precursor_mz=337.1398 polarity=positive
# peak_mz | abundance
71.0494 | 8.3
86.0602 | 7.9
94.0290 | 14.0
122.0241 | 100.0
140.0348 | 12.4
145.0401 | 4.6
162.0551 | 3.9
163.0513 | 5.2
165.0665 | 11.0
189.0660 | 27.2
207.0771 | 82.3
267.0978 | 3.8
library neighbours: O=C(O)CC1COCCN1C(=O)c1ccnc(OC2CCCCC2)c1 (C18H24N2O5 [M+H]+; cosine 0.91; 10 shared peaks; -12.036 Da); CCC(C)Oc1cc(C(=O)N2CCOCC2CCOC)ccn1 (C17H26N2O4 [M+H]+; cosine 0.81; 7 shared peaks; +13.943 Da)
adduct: [M+H]+
formula: C16H20N2O6
precursor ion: C16H21N2O6+
fragments: 207.0771 C10H11N2O3+, 189.0660 C10H9N2O2+, 122.0241 C6H4NO2+
rdbe: 8
smiles: O=C(O)CC1COCCN1C(=O)c1ccnc(OC2CCOC2)c1
name: 2-{4-[2-(oxolan-3-yloxy)pyridine-4-carbonyl]morpholin-3-yl}acetic acid
instrument: Bruker timsTOF Pro 2
collision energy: 40 eV
ccs: 178.8
